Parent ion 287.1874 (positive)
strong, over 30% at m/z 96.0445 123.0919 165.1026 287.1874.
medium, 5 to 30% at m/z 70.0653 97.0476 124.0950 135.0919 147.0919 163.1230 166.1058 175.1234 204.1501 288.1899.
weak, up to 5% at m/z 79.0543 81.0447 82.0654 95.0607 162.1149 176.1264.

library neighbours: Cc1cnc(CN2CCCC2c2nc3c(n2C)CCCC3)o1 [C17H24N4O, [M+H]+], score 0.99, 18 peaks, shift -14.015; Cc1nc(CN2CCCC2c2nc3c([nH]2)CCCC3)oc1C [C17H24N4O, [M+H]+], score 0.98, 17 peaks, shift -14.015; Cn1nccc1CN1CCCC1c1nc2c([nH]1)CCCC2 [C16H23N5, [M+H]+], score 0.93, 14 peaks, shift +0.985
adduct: [M+H]+
neutral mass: 286.1794
formula: C16H22N4O
precursor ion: C16H23N4O+
fragments: 204.1501 C12H18N3+; 175.1234 C11H15N2+; 165.1026 C9H13N2O+; 163.1230 C10H15N2+; 147.0919 C9H11N2+; 123.0919 C7H11N2+; 96.0445 C5H6NO+; 70.0653 C4H8N+
diagnostic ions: 70.0653 = pyrrolinium (proline/pyrrolidine immonium)
rdbe: 8
groups: tertiary amine; pyrrolidine; imidazole
smiles: Cc1cnc(CN2CCCC2c2nc3c([nH]2)CCCC3)o1
instrument: Bruker timsTOF Pro 2
collision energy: stepped 20/40/60 eV
ccs: 169.7
